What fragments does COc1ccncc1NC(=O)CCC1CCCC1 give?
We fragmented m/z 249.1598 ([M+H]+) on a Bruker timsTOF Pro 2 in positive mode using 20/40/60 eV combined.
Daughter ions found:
**s [over 30%]** 110.048 [C5H6N2O+]; 125.071 [C6H9N2O+]; 249.160 [C14H21N2O2+]
**m [5 to 30%]** 83.037 [C4H5NO+]
**w [up to 5%]** 69.045; 79.054 [C6H7+]; 82.053 [C4H6N2+]; 94.029 [C5H4NO+]
CCS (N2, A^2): 166.7
